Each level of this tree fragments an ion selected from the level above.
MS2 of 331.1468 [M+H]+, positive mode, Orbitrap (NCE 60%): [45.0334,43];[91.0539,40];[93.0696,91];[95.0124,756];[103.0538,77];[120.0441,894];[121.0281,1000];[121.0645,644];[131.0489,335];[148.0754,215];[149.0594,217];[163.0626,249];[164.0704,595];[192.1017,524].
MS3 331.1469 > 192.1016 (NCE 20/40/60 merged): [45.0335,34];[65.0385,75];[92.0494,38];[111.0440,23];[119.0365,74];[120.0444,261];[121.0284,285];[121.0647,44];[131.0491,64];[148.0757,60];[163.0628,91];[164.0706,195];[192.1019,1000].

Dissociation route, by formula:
C18H23N2O2S+ -(C7H9NS)-> C11H14NO2+
formula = C18H22N2O2S
smiles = CCOc1ccccc1C(=O)NCCN1CCc2sccc2C1
